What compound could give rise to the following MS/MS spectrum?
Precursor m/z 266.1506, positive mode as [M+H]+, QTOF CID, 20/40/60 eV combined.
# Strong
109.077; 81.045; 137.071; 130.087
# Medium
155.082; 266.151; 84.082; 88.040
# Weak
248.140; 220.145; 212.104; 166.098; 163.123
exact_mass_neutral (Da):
265.1426
Give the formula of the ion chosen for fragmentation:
C13H20N3O3+
Fragment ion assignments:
248.140 C13H18N3O2+, 220.145 C12H18N3O+, 137.071 C7H9N2O+, 130.087 C6H12NO2+, 109.077 C6H9N2+, 88.040 C3H6NO2+, 84.082 C5H10N+, 81.045 C4H5N2+
Deduce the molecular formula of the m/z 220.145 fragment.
C12H18N3O+
Neutral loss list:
H2O (water) to 248.140, CH2O2 (formic acid (or H2O + CO)) to 220.145
Formula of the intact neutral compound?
C13H19N3O3
Anyone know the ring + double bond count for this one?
6
Can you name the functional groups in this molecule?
carboxylic acid; amide; pyrazole
Report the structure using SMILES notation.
CCn1ccc(CC(=O)N(CC(=O)O)C2CCC2)n1
Library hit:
2-[N-cyclobutyl-2-(1-ethyl-1H-pyrazol-3-yl)acetamido]acetic acid
